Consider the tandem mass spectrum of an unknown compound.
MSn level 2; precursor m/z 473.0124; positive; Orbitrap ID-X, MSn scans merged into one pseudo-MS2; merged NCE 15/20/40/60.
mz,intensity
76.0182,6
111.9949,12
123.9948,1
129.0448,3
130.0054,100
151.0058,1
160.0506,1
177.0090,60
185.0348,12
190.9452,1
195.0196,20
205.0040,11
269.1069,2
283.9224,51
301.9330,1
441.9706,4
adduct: [M+H]+
formula: C19H14BrClN6O2
smiles: CNC(=O)c1cc(C#N)cc(C)c1NC(=O)c1cc(Br)nn1-c1ncccc1Cl
name: Cyantraniliprole
